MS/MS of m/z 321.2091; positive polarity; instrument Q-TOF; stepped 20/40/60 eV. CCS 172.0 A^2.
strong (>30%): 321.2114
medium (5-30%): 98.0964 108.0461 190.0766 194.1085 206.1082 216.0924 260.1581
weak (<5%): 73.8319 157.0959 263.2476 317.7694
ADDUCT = [M+H]+
FORMULA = C17H25FN4O
SMILES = CC1CN(c2nc3ccc(F)cc3n2C)CCN1CC(C)(C)O
NAME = 1-[4-(6-fluoro-1-methyl-1H-1,3-benzodiazol-2-yl)-2-methylpiperazin-1-yl]-2-methylpropan-2-ol
